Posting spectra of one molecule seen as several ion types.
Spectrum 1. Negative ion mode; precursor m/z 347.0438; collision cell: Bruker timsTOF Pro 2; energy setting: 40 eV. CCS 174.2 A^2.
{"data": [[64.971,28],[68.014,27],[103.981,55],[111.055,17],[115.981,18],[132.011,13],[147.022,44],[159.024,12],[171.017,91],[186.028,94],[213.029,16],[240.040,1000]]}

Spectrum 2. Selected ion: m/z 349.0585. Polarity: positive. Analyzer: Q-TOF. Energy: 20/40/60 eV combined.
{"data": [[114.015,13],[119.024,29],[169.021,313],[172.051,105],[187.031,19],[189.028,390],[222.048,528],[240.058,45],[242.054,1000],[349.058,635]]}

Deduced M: 348.0511 from 347.0438 as [M-H]-, 348.0512 from 349.0585 as [M+H]+.
1. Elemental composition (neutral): C12H11F3N4O3S
2. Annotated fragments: from the [M+H]+ precursor, 242.054 C10H7F3N3O+; 172.051 C9H6N3O+
3. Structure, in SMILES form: CN1CCC(c2nc(-c3ccnc(C(F)(F)F)c3)no2)S1(=O)=O
